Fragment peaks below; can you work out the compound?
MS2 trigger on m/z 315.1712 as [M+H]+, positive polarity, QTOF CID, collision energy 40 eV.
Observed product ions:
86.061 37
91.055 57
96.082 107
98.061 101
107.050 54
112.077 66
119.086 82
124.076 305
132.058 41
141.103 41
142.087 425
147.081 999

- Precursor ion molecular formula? C18H23N2O3+
- Which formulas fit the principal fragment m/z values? 147.081 C10H11O+, 124.076 C7H10NO+, 96.082 C6H10N+
- Mass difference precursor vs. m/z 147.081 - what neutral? C8H12N2O2
- Which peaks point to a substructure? 91.055 = benzyl/tropylium
- Elemental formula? C18H22N2O3
- Compound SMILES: O=C(C1CCCc2c(O)cccc21)N1CC(N2CCCC2=O)C1
